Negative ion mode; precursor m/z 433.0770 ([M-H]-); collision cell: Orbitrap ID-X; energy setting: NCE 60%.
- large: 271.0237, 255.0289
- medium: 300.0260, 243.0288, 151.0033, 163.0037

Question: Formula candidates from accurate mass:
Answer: C20H17F2N2O5P (-0.1 ppm), C20H18O11 (-1.5 ppm), C16H23ClN4O4S2 (-1.5 ppm), C14H23Cl2F2N4O3P (-2.3 ppm); 162 CHNOPSFCl formulas within 5 ppm
Question: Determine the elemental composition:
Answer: C20H18O11
Question: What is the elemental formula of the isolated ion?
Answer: C20H17O11-
Question: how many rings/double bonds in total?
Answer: 12
Question: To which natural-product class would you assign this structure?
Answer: Shikimates and Phenylpropanoids; Flavonoids; Flavonols
Question: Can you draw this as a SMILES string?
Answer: O=c1c(OC2OC(CO)C(O)C2O)c(-c2ccc(O)c(O)c2)oc2cc(O)cc(O)c12
Question: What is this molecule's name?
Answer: Avicularin
